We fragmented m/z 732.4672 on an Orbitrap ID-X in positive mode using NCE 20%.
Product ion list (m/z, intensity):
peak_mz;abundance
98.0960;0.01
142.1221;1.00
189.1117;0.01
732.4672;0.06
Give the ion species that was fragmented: [M+H]+
exact_mass_neutral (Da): 731.4608
What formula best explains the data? C41H65NO10
Can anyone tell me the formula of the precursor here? C41H66NO10+
What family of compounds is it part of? Organic oxygen compounds / Organooxygen compounds
Structure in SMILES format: CCC1CCCC(OC2CCC(N(C)C)C(C)O2)C(C)C(=O)C2=CC3C(C=CC4CC(OC5OC(C)C(OC)C(OC)C5OC)CC43)C2CC(=O)O1
Structure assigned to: Spinosyn A
